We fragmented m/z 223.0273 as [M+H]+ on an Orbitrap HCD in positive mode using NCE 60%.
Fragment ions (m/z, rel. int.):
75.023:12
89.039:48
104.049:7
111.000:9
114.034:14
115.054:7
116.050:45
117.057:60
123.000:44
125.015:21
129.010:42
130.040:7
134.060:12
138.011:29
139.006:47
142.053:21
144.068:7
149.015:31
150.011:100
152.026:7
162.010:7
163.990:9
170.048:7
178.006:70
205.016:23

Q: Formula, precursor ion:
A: C10H8ClN2O2+
Q: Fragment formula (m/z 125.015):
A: C7H6Cl+
Q: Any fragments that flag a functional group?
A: 125.015 = chlorobenzyl
Q: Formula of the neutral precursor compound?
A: C10H7ClN2O2
Q: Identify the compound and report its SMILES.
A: O=C(O)c1cn[nH]c1-c1ccccc1Cl
Q: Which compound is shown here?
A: 5-(2-chlorophenyl)-1H-pyrazole-4-carboxylic acid
